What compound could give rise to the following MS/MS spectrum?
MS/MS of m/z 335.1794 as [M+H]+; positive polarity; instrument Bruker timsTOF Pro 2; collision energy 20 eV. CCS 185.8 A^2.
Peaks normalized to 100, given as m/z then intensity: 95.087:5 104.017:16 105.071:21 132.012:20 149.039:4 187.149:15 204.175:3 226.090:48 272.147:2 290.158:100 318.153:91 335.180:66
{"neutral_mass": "334.1715", "fragments": "318.153 C18H24NO2S+; 290.158 C17H24NOS+; 226.090 C11H16NO2S+", "neutral_losses": "H3N (ammonia) to 318.153, CH3NO (formamide (or NH3 + CO)) to 290.158", "formula": "C18H26N2O2S", "groups": "amide, thioether, benzene ring", "smiles": "Cc1cccc(C2(CNC(=O)CSCC(N)=O)CCCCC2)c1"}
